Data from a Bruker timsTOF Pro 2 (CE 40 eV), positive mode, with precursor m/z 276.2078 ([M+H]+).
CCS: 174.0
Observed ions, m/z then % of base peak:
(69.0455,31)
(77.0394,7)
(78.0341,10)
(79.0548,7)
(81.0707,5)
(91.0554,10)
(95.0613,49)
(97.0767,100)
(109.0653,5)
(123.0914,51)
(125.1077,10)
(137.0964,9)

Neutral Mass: 275.1998
Fragments: 123.0914 C7H11N2+, 97.0767 C5H9N2+, 95.0613 C5H7N2+
Formula: C16H25N3O
Rdbe: 6
Smiles: CCn1cc(C(C)NC2C3CCOC3C23CCC3)cn1
